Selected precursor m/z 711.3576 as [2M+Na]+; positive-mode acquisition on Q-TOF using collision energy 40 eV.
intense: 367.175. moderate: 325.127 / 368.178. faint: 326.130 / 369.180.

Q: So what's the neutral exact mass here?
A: 344.1848
Q: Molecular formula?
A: C18H24N4O3
Q: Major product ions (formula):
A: 367.175 C18H24N4NaO3+; 325.127 C15H18N4NaO3+
Q: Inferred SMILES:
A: C1CCN(C(=O)NCc2cccnc2OC(C)C)C1c1cc(C)no1
